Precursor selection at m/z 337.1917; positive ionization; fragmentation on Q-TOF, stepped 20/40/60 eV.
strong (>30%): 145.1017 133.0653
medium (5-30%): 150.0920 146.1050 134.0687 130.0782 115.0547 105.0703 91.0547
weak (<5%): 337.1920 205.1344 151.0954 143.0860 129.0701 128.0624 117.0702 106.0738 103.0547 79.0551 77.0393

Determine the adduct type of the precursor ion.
[M+H]+
What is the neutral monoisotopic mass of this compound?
336.1838
Write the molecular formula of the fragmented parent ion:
C21H25N2O2+
List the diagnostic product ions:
91.0547 = benzyl/tropylium; 77.0393 = phenyl
What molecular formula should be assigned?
C21H24N2O2
RDBE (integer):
11
Can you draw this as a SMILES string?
c1cc2c(cc1C)C(NC(=O)NC1c3ccccc3CC1O)CCC2
